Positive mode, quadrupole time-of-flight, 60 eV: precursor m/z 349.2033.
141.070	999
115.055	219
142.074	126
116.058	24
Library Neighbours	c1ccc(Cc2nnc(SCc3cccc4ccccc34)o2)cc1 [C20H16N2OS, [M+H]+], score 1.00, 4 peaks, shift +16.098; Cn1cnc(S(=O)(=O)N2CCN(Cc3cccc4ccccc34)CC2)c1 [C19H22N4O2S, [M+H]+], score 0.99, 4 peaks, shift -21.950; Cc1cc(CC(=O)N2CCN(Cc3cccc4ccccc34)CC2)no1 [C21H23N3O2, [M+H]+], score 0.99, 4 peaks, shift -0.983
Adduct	[M+H]+
Neutral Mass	348.1950
Formula	C21H24N4O
Smiles	c1ccc2c(CN3CCN(Cc4nnc(C5CC5)o4)CC3)cccc2c1
